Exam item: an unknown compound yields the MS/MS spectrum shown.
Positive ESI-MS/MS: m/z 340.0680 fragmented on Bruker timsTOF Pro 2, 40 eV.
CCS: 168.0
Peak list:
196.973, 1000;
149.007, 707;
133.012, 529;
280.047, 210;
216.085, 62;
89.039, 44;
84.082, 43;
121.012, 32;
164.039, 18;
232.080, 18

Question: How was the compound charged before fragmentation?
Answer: [M+H]+
Question: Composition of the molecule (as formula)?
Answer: C15H17NO4S2
Question: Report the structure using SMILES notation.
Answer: O=C(O)CC1CCCCN1S(=O)(=O)c1csc2ccccc12
Question: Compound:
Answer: 2-[1-(1-benzothiophene-3-sulfonyl)piperidin-2-yl]acetic acid
